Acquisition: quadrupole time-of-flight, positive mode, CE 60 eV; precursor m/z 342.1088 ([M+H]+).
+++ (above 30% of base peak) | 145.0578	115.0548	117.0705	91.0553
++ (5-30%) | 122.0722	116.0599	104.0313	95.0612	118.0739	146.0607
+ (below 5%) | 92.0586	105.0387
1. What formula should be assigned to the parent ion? C15H18F2N3O2S+
2. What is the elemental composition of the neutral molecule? C15H17F2N3O2S
3. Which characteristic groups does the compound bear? sulfonamide; benzene ring; pyrazole
4. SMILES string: Cn1cc(C(F)F)c(CNS(=O)(=O)C2Cc3ccccc3C2)n1
5. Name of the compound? N-{[4-(difluoromethyl)-1-methyl-1H-pyrazol-3-yl]methyl}-2,3-dihydro-1H-indene-2-sulfonamide
